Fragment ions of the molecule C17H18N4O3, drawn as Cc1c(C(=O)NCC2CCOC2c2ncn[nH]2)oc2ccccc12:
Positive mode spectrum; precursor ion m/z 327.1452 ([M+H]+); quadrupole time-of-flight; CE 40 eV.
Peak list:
103.054 44
122.072 241
124.087 46
134.072 49
140.082 69
152.082 140
159.044 999
Collision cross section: 179.3
